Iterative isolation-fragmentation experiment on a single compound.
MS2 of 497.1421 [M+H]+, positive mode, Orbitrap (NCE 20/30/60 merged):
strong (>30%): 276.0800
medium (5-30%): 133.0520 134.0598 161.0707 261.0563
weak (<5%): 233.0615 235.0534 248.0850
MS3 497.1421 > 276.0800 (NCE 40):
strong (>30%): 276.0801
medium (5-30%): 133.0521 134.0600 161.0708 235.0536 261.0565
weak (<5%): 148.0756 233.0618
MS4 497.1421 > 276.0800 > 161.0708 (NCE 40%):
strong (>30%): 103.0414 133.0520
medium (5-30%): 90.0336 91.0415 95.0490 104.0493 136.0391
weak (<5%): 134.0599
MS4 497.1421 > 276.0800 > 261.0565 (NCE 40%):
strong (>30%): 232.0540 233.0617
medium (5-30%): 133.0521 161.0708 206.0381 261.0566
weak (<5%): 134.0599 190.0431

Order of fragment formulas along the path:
C23H25N6O3S2+ -(C10H11N3OS)-> C13H14N3O2S+ -(CH3)-> C12H11N3O2S+
Formula: C23H24N6O3S2
Smiles: COc1ccc(-c2nnc(SCC(=O)CSc3nnc(-c4ccc(OC)cc4)n3C)n2C)cc1
